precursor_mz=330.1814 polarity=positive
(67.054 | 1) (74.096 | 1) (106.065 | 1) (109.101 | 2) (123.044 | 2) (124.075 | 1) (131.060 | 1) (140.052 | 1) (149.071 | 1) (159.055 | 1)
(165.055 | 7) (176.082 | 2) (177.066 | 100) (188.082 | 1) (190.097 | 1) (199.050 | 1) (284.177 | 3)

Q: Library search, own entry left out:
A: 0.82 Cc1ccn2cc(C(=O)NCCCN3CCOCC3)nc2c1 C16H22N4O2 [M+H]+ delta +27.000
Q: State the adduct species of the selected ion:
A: [M+H]+
Q: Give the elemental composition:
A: C18H23N3O3
Q: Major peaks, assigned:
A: 284.177 C17H22N3O+; 165.055 C9H9O3+
Q: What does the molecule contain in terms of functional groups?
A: carboxylic acid; amide; pyridine; piperidine; imidazole
Q: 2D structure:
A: Cc1cccc2nc(C(=O)N3CCCC(C(C)(C)C(=O)O)C3)cn12
Q: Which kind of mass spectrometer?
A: Orbitrap ID-X
Q: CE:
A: NCE 45%
